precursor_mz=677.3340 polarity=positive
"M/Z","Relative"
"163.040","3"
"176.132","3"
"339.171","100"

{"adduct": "[2M+H]+", "formula": "C20H22N2O3", "name": "2-{3-[2-(pyridin-4-yl)azepane-1-carbonyl]phenyl}acetic acid", "smiles": "O=C(O)Cc1cccc(C(=O)N2CCCCCC2c2ccncc2)c1", "instrument": "Bruker timsTOF Pro 2", "collision_energy": "stepped 20/40/60 eV", "ccs": "251.4"}
